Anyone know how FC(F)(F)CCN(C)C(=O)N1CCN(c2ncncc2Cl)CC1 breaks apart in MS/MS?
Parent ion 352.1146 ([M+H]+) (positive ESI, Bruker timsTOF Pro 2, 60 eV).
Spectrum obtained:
Mass,int,ion
77.020,6,C3H3F2+
90.036,100,
102.011,7,
103.006,7,
129.022,30,
130.017,4,C4H5ClN3+
142.018,2,
154.048,5,C5H7F3NO+
156.033,9,
183.044,3,
223.106,6,
CCS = 167.3
